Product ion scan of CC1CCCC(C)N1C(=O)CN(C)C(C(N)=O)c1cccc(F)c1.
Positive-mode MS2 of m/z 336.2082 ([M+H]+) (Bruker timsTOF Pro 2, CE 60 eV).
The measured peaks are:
- S > 30 %: 124.056 [C7H7FN+],138.072 [C8H9FN+]
- M 5–30 %: 97.045 [C6H6F+],109.045 [C7H6F+],112.113 [C7H14N+]
- W ≤ 5 %: 150.072 [C9H9FN+],152.051 [C8H7FNO+]
CCS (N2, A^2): 180.3
